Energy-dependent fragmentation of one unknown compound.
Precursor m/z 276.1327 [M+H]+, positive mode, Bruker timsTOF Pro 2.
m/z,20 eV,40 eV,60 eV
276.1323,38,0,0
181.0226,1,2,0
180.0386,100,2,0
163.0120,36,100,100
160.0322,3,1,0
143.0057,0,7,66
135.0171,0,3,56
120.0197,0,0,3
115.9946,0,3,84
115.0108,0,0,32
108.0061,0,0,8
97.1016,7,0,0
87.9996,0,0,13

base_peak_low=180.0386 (C5H5F3N3O+); base_peak_high=163.0120 (C5H2F3N2O+)
FRAGMENTS	180.0386 C5H5F3N3O+; 163.0120 C5H2F3N2O+; 143.0057 C5HF2N2O+; 135.0171 C4H2F3N2+; 115.0108 C4HF2N2+
FORMULA	C12H16F3N3O
NAME	N-(3,3-dimethylcyclopentyl)-5-(trifluoromethyl)-1H-imidazole-4-carboxamide
SMILES	CC1(C)CCC(NC(=O)c2nc[nH]c2C(F)(F)F)C1
